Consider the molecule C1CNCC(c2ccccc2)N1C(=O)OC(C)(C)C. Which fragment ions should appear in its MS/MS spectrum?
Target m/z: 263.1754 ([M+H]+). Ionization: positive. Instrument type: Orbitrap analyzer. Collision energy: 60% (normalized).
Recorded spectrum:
strong (>30%): 44.0493 120.0804
medium (5-30%): 57.0696 88.0389 91.0538 103.0538 105.0695 117.0695 129.0695 146.0960
weak (<5%): 93.0695 118.0647 128.0616 131.0726 144.0804 163.1226
